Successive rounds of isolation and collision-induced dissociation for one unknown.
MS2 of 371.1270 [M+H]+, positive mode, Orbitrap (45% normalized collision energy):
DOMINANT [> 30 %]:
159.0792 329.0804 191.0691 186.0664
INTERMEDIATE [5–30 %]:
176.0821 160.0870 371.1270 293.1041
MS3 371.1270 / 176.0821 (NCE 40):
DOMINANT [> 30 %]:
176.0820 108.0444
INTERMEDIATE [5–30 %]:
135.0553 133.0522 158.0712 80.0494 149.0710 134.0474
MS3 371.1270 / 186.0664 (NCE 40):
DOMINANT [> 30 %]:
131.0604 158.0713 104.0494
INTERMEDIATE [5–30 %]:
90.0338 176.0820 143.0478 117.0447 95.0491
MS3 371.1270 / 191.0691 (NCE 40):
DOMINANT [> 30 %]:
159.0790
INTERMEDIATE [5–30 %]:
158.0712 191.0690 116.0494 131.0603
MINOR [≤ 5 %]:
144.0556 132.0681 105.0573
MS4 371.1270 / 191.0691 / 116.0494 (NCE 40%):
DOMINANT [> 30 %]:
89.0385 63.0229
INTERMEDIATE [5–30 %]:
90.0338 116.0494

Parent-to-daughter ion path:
C19H20ClN4O2+, minus C9H12ClNO gives C10H8N3O+
{"formula": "C19H19ClN4O2", "smiles": "CCCOc1ccc(NC(=O)c2cncc(-c3cnn(C)c3)c2)cc1Cl"}
